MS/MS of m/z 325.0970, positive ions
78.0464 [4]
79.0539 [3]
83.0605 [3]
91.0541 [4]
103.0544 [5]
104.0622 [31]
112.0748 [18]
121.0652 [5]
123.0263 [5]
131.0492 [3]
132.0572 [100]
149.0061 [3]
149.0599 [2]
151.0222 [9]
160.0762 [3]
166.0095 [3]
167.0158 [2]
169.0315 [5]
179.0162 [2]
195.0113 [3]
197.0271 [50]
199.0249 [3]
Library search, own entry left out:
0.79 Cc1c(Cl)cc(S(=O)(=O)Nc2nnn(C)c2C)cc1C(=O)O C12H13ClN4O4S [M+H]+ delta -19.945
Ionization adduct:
[M+H]+
Based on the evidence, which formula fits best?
C13H16N4O4S
Label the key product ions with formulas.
197.0271 C9H9O3S+, 169.0315 C8H9O2S+, 151.0222 C8H7OS+, 104.0622 C8H8+, 103.0544 C8H7+
Count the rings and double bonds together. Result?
8
Tentative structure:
Cc1cc(C)c(S(=O)(=O)Nc2nnn(C)c2C)cc1C(=O)O
Can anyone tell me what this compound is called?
5-[(1,5-dimethyl-1H-1,2,3-triazol-4-yl)sulfamoyl]-2,4-dimethylbenzoic acid
Instrument:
Bruker timsTOF Pro 2
CE:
40 eV
CCS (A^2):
169.2
